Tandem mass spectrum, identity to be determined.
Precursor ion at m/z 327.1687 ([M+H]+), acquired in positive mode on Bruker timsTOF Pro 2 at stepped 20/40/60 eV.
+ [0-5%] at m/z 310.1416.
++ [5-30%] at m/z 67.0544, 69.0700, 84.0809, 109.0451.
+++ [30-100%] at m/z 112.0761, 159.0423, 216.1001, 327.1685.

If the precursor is [M+H]+, then M = 327.1687 - 1.0073 = 326.1614 Da.
Accurate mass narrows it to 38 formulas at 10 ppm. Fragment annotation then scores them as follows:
C12H27FN4OS2 +1.2 ppm, 96%
C12H27N2O6P +2.3 ppm, 96%
C17H21F3N2O +2.5 ppm, 100%
C15H18N8O +3.3 ppm, 96%
The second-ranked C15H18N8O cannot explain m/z 109.0451, whereas C17H21F3N2O assigns it as C7H6F+.
Note: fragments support C17H21F3N2O best. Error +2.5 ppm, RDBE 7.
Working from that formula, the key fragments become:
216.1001 C11H13F3N+, loss of C6H9NO
159.0423 C8H6F3+, loss of C9H16N2O
112.0761 C6H10NO+, loss of C11H12F3N
109.0451 C7H6F+, loss of C10H16F2N2O
67.0544 C5H7+, loss of C12H15F3N2O
Match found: C17H21F3N2O / NC1CCC(C(=O)N(Cc2ccc(C(F)(F)F)cc2)C2CC2)C1
